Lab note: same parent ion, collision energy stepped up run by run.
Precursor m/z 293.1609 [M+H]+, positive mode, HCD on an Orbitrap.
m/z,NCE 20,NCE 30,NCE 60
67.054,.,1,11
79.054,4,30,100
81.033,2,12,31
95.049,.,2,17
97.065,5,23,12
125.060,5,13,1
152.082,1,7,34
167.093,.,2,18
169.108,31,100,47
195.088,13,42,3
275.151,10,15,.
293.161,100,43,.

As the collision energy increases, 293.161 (C14H21N4O3+) gives way to 79.054 (C6H7+) as the dominant ion.
Fragmentation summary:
275.151 C14H19N4O2+, 195.088 C8H11N4O2+, 169.108 C7H13N4O+, 167.093 C7H11N4O+, 152.082 C7H10N3O+, 125.060 C7H9O2+, 97.065 C6H9O+, 95.049 C6H7O+
Neutral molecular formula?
C14H20N4O3
Any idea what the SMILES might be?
C1CC(c2n[nH]c(=O)[nH]2)CCN1C(=O)C1CC2CCC1O2
Compound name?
5-{1-[(1S,2R,4R)-7-oxabicyclo[2.2.1]heptane-2-carbonyl]piperidin-4-yl}-2,3-dihydro-1H-1,2,4-triazol-3-one
